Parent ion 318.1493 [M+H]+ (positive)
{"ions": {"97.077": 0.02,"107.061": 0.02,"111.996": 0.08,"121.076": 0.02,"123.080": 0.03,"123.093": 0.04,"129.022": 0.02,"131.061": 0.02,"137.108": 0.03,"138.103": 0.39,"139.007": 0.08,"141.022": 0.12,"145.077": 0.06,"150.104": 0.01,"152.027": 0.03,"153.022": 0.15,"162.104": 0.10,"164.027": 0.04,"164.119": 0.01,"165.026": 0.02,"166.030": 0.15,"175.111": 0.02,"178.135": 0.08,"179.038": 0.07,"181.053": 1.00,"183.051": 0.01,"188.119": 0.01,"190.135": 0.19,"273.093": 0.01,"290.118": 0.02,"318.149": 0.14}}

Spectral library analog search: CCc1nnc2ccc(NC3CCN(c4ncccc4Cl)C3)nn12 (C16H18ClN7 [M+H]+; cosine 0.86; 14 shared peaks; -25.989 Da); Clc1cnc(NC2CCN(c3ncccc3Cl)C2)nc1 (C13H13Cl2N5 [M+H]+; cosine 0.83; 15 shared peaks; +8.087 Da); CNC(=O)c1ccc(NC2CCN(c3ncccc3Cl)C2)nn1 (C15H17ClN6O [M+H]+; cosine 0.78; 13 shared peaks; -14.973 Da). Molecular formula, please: C16H20ClN5. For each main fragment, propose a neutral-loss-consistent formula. 190.135 C11H16N3+, 181.053 C9H10ClN2+, 138.103 C7H12N3+. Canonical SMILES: CCc1cc(NC2CCN(c3ncccc3Cl)C2)nc(C)n1. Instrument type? Bruker timsTOF Pro 2. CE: 40 eV.
